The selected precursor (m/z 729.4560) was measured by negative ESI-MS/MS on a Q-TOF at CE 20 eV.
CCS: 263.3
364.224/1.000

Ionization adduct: [2M-H]-. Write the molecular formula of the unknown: C19H31N3O4. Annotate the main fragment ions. 364.224 C19H30N3O4-.
